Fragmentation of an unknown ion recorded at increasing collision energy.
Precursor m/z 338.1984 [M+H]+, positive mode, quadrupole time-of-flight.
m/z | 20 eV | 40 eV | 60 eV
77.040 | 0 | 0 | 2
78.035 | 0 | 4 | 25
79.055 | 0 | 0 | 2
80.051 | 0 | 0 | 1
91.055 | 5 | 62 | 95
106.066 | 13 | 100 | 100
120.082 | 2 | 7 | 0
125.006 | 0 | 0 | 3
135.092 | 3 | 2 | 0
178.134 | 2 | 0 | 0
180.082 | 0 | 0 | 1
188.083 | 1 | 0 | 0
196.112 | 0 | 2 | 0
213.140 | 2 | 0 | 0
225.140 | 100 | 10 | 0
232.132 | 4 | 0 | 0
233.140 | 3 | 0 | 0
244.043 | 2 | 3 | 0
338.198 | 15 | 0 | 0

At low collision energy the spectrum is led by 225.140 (C15H17N2+); at high energy, 106.066 (C7H8N+) takes over.
Formula: C19H23N5O
Smiles: CC(c1ccccn1)N(Cc1ccccc1)Cc1nc(N(C)C)no1
